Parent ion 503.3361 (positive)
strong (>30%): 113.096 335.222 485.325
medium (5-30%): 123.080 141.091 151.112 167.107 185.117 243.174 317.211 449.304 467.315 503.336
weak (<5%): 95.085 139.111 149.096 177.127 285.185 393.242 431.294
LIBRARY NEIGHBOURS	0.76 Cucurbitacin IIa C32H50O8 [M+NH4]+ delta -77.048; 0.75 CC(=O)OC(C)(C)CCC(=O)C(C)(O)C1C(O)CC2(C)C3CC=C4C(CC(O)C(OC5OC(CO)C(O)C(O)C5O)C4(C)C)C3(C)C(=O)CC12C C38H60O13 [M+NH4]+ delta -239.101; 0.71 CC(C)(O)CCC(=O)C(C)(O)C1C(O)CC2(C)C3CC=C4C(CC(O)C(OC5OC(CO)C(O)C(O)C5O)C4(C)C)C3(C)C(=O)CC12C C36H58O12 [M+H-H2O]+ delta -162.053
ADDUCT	[M+H-H2O]+
FORMULA	C30H48O7
FRAGMENTS	485.325 C30H45O5+, 335.222 C20H31O4+, 113.096 C7H13O+
NEUTRAL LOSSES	H2O (water) to 485.325
CLASS	Steroids and steroid derivatives
NP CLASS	Terpenoids / Triterpenoids
SMILES	CC(C)(O)CCC(=O)C(C)(O)C1C(O)CC2(C)C3CC=C4C(CC(O)C(O)C4(C)C)C3(C)C(=O)CC12C
NAME	Cucurbitacin IIb
REPORTED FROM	Hemsleya pengxianensis, Hemsleya macrosperma, Hemsleya graciliflora, Hemsleya dolichocarpa, among others
INSTRUMENT	Orbitrap ID-X
COLLISION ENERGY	20% (normalized)
